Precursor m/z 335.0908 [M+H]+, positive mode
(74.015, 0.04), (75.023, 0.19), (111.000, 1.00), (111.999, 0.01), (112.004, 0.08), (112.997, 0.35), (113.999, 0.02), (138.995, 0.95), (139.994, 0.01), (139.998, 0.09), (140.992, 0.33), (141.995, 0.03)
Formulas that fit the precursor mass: C15H15ClN4O3 (+0.8 ppm), C10H20F2N2O4S2 (+0.8 ppm), C11H23ClO7S (-5.3 ppm); 98 CHNOPSFCl formulas within 10 ppm. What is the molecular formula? C15H15ClN4O3. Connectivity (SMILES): O=C(O)c1cn(C2CCCN(C(=O)c3ccccc3Cl)C2)nn1. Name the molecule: 1-[1-(2-chlorobenzoyl)piperidin-3-yl]-1H-1,2,3-triazole-4-carboxylic acid. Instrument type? Bruker timsTOF Pro 2. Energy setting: 60 eV. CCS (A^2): 171.1.
